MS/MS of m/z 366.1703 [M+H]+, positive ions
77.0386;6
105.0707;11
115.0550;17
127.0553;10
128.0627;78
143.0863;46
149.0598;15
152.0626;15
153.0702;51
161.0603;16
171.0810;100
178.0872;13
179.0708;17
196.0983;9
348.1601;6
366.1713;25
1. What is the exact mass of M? 365.1627
2. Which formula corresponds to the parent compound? C22H23NO4
3. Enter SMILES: COc1cc(C(=O)O)ccc1CCNC(=O)C1CC12CCc1ccccc12
4. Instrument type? Bruker timsTOF Pro 2
5. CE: stepped 20/40/60 eV
6. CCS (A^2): 185.9
